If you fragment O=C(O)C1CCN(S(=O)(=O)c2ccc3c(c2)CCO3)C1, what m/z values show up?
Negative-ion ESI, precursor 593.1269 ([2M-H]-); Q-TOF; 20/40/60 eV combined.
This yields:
183.012 43 C8H7O3S-
198.023 82 C8H8NO3S-
252.070 676 C12H14NO3S-
296.060 999 C13H14NO5S-
Ion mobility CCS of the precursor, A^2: 220.1
